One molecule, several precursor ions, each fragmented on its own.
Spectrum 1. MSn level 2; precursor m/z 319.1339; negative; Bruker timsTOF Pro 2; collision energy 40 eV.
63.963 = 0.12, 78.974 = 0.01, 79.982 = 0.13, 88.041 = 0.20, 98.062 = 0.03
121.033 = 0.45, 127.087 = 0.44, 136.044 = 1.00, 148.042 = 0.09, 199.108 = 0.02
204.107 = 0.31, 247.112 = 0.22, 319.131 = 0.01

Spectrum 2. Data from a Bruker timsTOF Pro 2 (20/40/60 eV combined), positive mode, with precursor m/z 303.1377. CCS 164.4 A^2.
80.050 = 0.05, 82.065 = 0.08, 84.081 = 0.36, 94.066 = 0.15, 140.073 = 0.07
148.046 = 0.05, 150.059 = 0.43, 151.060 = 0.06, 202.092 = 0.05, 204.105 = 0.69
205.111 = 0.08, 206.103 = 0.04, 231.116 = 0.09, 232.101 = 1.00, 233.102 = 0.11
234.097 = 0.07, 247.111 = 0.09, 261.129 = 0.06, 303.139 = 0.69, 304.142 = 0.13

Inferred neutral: 320.1412 from 319.1339 as [M-H]-, 320.1410 from 303.1377 as [M+H-H2O]+
Q: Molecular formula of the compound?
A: C13H24N2O5S
Q: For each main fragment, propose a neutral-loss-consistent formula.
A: from the [M-H]- precursor, 247.112 C10H19N2O3S-, 204.107 C9H18NO2S-, 136.044 C4H10NO2S-, 127.087 C6H11N2O-, 121.033 C4H9O2S-
Q: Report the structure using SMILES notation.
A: CCCCS(=O)(=O)N1CCC(C(=O)NCCC(=O)O)CC1
Q: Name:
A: 3-{[1-(butane-1-sulfonyl)piperidin-4-yl]formamido}propanoic acid
